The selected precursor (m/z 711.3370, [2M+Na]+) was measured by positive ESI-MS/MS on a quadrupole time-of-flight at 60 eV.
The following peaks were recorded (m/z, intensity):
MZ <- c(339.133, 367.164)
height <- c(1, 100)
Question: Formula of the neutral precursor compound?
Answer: C19H24N2O4
Question: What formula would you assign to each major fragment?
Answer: 367.164 C19H24N2NaO4+
Question: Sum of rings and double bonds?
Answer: 9
Question: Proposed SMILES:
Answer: CCOC(=O)C1CCCN(C(=O)C2CC(=O)N(C)c3ccccc32)C1
